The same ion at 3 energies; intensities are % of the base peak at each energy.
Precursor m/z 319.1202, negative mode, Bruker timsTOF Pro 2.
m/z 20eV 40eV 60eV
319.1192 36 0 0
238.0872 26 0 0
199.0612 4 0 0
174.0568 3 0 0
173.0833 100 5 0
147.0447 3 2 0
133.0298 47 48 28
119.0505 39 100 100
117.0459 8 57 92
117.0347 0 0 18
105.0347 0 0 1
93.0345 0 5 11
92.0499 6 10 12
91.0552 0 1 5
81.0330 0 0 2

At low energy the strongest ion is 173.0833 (C9H9N4-), but at high energy 119.0505 (C8H7O-) outgrows it.
{"adduct": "[M-H]-", "fragments": "173.0833 C9H9N4-, 133.0298 C8H5O2-, 119.0505 C8H7O-, 117.0347 C8H5O-, 93.0345 C6H5O-", "formula": "C18H16N4O2", "smiles": "O=C(NCc1nncn1-c1ccccc1)C1COc2ccccc21", "name": "N-[(4-phenyl-4H-1,2,4-triazol-3-yl)methyl]-2,3-dihydro-1-benzofuran-3-carboxamide"}
